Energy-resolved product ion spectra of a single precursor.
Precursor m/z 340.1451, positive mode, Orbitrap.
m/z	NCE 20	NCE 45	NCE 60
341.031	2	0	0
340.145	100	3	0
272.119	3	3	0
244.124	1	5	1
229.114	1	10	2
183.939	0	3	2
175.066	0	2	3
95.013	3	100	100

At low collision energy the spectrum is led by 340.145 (C19H19FN3O2+); at high energy, 95.013 (C5H3O2+) takes over.
- State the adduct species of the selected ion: [M+H]+
- Which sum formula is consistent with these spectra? C19H18FN3O2
- Proposed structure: O=C(c1ccoc1)N1CCCC(c2cc(-c3ccc(F)cc3)n[nH]2)C1
- Proposed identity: 3-[3-(4-FLUOROPHENYL)-1H-PYRAZOL-5-YL]-1-(FURAN-3-CARBONYL)PIPERIDINE
